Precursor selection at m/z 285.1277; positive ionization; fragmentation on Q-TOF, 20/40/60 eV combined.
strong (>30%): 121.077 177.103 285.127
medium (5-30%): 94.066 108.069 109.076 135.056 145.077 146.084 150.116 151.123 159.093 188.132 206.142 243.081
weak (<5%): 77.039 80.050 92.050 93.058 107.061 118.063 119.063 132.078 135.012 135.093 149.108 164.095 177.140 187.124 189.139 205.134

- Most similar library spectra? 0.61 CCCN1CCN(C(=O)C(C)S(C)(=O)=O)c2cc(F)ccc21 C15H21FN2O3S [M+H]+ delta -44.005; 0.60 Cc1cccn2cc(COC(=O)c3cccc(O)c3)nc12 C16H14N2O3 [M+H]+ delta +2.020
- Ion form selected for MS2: [M+H]+
- Molecular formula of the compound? C13H20N2O3S
- Elucidated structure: CCCNc1ccccc1NC(=O)C(C)S(C)(=O)=O
